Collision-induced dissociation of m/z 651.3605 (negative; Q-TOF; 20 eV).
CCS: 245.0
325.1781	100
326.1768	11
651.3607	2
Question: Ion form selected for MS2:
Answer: [2M-H]-
Question: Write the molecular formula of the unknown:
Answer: C16H26N2O5
Question: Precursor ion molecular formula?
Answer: C32H51N4O10-
Question: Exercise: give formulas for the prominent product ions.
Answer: 325.1781 C16H25N2O5-
